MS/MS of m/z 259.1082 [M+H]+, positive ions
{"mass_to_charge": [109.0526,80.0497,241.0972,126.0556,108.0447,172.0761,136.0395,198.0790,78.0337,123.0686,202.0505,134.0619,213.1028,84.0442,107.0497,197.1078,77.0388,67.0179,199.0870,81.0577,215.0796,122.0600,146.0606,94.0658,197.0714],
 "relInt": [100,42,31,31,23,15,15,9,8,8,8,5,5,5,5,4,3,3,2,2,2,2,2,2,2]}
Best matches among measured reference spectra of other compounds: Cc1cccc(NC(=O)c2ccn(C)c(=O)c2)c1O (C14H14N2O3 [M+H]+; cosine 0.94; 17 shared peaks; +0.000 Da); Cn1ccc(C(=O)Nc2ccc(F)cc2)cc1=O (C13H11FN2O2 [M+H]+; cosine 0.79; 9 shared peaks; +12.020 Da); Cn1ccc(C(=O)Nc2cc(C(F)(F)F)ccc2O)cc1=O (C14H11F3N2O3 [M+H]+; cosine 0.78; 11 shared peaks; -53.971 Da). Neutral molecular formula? C14H14N2O3. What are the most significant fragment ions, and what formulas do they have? 241.0972 C14H13N2O2+, 136.0395 C7H6NO2+, 109.0526 C6H7NO+, 108.0447 C6H6NO+, 80.0497 C5H6N+. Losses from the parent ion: H2O (water) to 241.0972. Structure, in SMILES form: Cc1ccc(O)c(NC(=O)c2ccn(C)c(=O)c2)c1. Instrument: Bruker timsTOF Pro 2. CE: 40 eV. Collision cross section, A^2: 163.6.
